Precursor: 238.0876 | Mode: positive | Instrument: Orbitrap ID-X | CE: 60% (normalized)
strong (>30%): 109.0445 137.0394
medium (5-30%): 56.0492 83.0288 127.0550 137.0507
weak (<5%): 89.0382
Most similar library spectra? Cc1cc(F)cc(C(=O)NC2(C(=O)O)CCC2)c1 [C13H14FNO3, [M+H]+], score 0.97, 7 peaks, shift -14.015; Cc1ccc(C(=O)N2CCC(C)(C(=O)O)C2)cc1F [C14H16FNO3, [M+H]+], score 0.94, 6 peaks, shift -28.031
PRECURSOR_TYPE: [M+H]+
Chemical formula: C12H12FNO3
Annotated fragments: 137.0394 C8H6FO+, 109.0445 C7H6F+, 56.0492 C3H6N+
Which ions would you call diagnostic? 109.0445 = fluorobenzyl
Note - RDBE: 7
Propose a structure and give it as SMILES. Cc1cc(F)cc(C(=O)NC2(C(=O)O)CC2)c1
